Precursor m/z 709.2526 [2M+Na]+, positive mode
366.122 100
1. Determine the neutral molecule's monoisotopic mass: 343.1321
2. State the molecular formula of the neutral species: C21H17N3O2
3. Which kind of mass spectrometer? Bruker timsTOF Pro 2
4. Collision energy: 20 eV
5. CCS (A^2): 258.3
